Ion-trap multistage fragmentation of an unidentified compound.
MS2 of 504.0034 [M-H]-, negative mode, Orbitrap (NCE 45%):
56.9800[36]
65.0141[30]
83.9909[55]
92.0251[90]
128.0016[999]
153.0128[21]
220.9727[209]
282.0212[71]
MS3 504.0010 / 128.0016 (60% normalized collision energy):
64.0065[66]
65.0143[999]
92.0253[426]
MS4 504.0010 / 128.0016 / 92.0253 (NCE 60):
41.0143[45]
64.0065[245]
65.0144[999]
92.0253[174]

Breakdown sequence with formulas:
C17H11Cl2F3N7O2S-, minus C13H8ClF3N4O2S gives C4H3ClN3-, minus ClH gives C4H2N3-
Identify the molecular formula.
C17H12Cl2F3N7O2S
Annotated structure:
CC(NC(=O)c1ncnc(N)c1Cl)c1ncc(C(=O)Nc2cc(C(F)(F)F)c(Cl)cn2)s1
